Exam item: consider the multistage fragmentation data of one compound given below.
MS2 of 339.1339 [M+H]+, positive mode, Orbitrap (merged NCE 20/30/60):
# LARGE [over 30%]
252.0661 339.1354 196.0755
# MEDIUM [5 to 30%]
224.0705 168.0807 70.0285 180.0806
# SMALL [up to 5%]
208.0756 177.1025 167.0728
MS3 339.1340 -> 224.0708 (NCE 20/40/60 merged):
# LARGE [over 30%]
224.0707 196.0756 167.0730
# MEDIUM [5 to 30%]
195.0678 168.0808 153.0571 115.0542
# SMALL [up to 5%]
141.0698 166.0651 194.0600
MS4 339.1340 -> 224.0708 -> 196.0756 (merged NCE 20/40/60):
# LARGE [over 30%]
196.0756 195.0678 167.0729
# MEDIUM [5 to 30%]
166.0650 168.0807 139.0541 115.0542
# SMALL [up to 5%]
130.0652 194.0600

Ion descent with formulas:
C19H19N2O4+ -(C5H9NO2)-> C14H10NO2+ -(CO)-> C13H10NO+
FORMULA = C19H18N2O4
SMILES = CN1C(=O)c2ccccc2Oc2ccc(C(=O)N3CCOCC3)cc21
